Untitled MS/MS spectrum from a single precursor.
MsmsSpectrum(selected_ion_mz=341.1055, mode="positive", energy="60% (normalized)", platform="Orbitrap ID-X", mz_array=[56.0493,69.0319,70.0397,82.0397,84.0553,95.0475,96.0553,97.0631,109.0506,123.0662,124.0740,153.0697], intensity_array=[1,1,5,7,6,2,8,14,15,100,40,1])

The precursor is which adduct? [M+H]+
Determine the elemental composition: C17H16N4O2S
Structure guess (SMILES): O=S(=O)(c1cccc(-c2ccccc2)c1)N1CCCn2ncnc21
